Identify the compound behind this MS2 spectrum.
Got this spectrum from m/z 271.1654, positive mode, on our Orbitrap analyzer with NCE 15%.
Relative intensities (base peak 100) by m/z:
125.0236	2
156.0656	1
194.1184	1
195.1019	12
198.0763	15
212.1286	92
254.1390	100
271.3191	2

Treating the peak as [M+NH4]+ leaves a neutral of 271.1654 - 18.0338 = 253.1316 Da.
6 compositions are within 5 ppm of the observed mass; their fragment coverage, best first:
C13H19NO4 +0.7 ppm, 100%
C11H21F2NOS +1.5 ppm, 100%
C7H20N5O3P +4.7 ppm, 47%
C8H20ClN5O2 +4.0 ppm, 6%
Coverage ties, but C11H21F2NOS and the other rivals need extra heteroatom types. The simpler C13H19NO4 is right (+0.7 ppm; RDBE 5).
Observed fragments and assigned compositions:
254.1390 C13H20NO4+, loss of ammonia from the adduct (H3N)
212.1286 C11H18NO3+, loss of C2H5NO
198.0763 C9H12NO4+, loss of C4H11N
195.1019 C11H15O3+, loss of C2H8N2O
We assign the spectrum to Campyrone A, formula C13H19NO4, SMILES C(C)C(C)C(NC(C)=O)c1cc(OC)cc(=O)o1.
Class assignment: Pyranones and derivatives
Known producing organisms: Aspergillus niger
